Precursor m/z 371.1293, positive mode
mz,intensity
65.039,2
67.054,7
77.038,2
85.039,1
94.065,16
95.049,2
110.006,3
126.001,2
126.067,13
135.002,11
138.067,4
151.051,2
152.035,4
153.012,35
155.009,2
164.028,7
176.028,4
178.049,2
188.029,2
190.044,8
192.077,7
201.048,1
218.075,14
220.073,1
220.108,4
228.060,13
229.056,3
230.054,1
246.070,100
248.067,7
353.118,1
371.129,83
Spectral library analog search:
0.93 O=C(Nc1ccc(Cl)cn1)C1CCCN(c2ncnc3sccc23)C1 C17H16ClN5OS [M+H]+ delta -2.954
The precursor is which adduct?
[M+H]+
What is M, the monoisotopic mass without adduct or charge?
370.1212
Candidate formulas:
C12H22N2O11 (-0.9 ppm), C17H18N6O2S (+2.2 ppm), C11H20F2N6O4S (-3.9 ppm), C12H21F6N2O2P (-6.6 ppm); 120 CHNOPSFCl formulas within 10 ppm
Anyone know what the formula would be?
C17H18N6O2S
Write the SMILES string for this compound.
COc1cc(NC(=O)C2CCCN(c3ncnc4sccc34)C2)ncn1
Which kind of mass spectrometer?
Bruker timsTOF Pro 2
Which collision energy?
stepped 20/40/60 eV
CCS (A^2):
187.6
